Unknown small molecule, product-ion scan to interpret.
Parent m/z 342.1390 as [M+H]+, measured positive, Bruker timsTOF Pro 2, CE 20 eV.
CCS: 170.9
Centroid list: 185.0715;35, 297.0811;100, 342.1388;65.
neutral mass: 341.1310
precursor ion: C17H20N5OS+
fragments: 297.0811 C15H13N4OS+, 185.0715 C11H9N2O+
neutral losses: C2H7N (dimethylamine or ethylamine) to 297.0811
formula: C17H19N5OS
rdbe: 11
groups: amide, tertiary amine, pyridine, thiazole
smiles: CN(C)Cc1csc(NC(=O)c2cccn2Cc2ccncc2)n1
